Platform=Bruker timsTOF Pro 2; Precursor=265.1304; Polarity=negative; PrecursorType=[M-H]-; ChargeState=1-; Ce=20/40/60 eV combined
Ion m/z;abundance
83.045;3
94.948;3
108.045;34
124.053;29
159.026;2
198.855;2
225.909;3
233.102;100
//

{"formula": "C12H18N4O3", "fragments": "233.102 C11H13N4O2-; 124.053 C5H6N3O-; 108.045 C6H6NO-", "smiles": "COc1nccc(NC(=O)N2CCCC(OC)C2)n1", "name": "3-methoxy-N-(2-methoxypyrimidin-4-yl)piperidine-1-carboxamide"}
